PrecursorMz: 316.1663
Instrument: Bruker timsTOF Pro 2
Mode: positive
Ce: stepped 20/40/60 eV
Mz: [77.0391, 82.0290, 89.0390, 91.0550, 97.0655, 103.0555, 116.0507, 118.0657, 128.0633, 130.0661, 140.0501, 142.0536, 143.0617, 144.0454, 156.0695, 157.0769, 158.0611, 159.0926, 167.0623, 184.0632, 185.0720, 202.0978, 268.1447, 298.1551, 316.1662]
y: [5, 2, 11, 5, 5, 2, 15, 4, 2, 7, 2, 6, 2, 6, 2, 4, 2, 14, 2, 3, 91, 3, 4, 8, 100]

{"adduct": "[M+H]+", "formula": "C17H21N3O3", "smiles": "Cc1cc(C(=O)NCC2(O)CCOCC2)nn1-c1ccccc1"}
